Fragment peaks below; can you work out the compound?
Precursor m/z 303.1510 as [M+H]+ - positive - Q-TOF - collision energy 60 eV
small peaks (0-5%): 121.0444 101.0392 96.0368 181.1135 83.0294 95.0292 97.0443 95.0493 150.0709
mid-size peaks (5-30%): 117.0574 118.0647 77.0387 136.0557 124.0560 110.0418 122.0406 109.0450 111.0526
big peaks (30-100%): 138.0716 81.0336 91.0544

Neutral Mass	302.1431
Precursor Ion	C17H20FN2O2+
Fragments	138.0716 C8H9FN+; 117.0574 C8H7N+; 81.0336 C5H5O+
Diagnostic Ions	109.0450 = fluorobenzyl; 77.0387 = phenyl
Formula	C17H19FN2O2
Rdbe	9
Groups	amide, aniline nitrogen, benzene ring, piperazine, furan, aryl fluoride
Smiles	O=C(CCc1ccco1)N1CCN(c2ccccc2F)CC1
